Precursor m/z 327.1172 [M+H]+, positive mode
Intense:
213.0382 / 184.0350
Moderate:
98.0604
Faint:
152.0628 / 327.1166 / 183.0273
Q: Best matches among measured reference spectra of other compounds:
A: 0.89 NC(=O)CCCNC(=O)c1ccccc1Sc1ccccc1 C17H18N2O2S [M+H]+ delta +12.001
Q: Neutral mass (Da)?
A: 326.1089
Q: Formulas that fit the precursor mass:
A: C18H18N2O2S (+3.1 ppm), C15H22N2O2S2 (-7.2 ppm), C18H15FN2O3 (+10.0 ppm); 65 CHNOPSFCl formulas within 10 ppm
Q: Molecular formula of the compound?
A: C18H18N2O2S
Q: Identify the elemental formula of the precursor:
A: C18H19N2O2S+
Q: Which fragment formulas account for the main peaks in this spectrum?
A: 213.0382 C13H9OS+; 184.0350 C12H8S+; 98.0604 C5H8NO+
Q: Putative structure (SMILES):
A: CN1CC(NC(=O)c2ccccc2Sc2ccccc2)CC1=O
Q: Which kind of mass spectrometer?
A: Bruker timsTOF Pro 2
Q: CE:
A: 20/40/60 eV combined
Q: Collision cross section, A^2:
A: 172.0
